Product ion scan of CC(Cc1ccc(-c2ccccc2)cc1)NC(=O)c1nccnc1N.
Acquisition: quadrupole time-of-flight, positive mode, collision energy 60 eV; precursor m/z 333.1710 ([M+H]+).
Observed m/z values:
m/z 167.086 (I 100.0) m/z 165.071 (I 67.7) m/z 152.063 (I 52.4) m/z 94.041 (I 13.4) m/z 178.079 (I 10.9) m/z 151.057 (I 5.3) m/z 154.078 (I 5.1) m/z 128.063 (I 4.6) m/z 141.071 (I 3.7) m/z 155.086 (I 3.1) m/z 115.055 (I 3.0) m/z 180.094 (I 3.0)
